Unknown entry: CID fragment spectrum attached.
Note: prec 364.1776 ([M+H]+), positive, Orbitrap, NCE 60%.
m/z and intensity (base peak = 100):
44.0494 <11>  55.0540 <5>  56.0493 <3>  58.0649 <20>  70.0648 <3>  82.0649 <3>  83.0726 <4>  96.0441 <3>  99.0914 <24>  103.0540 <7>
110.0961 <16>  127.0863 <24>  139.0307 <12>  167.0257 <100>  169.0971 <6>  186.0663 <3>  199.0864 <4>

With [M+H]+ as the ion type, we get M = 364.1776 - 1.0073 = 363.1703.
28 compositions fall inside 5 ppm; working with C19H26ClN3O2 (-2.8 ppm; RDBE 8).
My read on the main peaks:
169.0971 C8H13N2O2+, loss of C11H14ClN
167.0257 C9H8ClO+, loss of C10H19N3O
139.0307 C8H8Cl+, loss of C11H19N3O2
127.0863 C6H11N2O+, loss of C13H16ClNO
110.0961 C7H12N+, loss of C12H15ClN2O2
103.0540 C8H7+, loss of C11H20ClN3O2
99.0914 C5H11N2+, loss of C14H16ClNO2
58.0649 C3H8N+, loss of C16H19ClN2O2
44.0494 C2H6N+, loss of C17H21ClN2O2
Which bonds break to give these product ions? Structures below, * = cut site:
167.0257 *C(=O)c1cc(C)c(C)cc1Cl
139.0307 *c1cc(C)c(C)cc1Cl
103.0540 *c1cc(C)c(C)cc1*
99.0914 *NC1CCN(*)CC1
Note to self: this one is Cc1cc(Cl)c(C(=O)NC2CCN(C3CCN(C)C3=O)CC2)cc1C, C19H26ClN3O2.
